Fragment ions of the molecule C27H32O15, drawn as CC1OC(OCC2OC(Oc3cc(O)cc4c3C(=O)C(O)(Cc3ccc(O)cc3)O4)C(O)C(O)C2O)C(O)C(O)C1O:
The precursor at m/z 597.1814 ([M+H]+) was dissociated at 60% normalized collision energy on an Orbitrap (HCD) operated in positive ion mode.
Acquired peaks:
Big peaks (above 30% of base peak) | 215.0706 [C13H11O3+], 149.0232 [C8H5O3+], 243.0656 [C14H11O4+]
Mid-size peaks (5-30%) | 271.0607 [C15H11O5+], 85.0281 [C4H5O2+], 71.0488 [C4H7O+], 107.0488 [C7H7O+], 153.0181 [C7H5O4+], 57.0333 [C3H5O+]
Small peaks (below 5%) | 197.0596 [C13H9O2+], 121.0282 [C7H5O2+], 97.0281 [C5H5O2+], 69.0333 [C4H5O+], 169.0647
